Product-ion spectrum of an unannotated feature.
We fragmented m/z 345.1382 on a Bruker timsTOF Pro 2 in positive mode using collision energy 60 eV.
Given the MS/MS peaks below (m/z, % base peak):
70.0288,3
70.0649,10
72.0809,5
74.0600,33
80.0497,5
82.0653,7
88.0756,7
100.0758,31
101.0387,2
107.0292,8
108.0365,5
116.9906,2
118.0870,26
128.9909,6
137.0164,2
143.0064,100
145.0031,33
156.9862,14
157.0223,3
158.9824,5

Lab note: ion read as [M+H]+, so M = 345.1382 - 1.0073 = 344.1309 Da.
Of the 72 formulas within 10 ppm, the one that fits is C16H22ClFN2O3 (+1.8 ppm, RDBE 6).
The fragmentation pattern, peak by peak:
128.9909 C6H3ClF+, loss of C10H20N2O3
118.0870 C5H12NO2+, loss of C11H11ClFNO
100.0758 C5H10NO+, loss of C11H13ClFNO2; methylene-morpholinium
88.0756 C4H10NO+, loss of C12H13ClFNO2
82.0653 C5H8N+, loss of C11H15ClFNO3
74.0600 C3H8NO+, loss of C13H15ClFNO2
70.0649 C4H8N+, loss of C12H15ClFNO3
Which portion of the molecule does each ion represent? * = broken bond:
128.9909 *c1ccc(F)cc1Cl
118.0870 *N1CCOC(CO)C1
88.0756 *C1CN(*)CCO1
70.0649 *NCC(*)(C)C
The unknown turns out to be N-[2-(2-chloro-4-fluorophenyl)-2-methylpropyl]-2-(hydroxymethyl)morpholine-4-carboxamide; its formula is C16H22ClFN2O3 and its SMILES is CC(C)(CNC(=O)N1CCOC(CO)C1)c1ccc(F)cc1Cl.
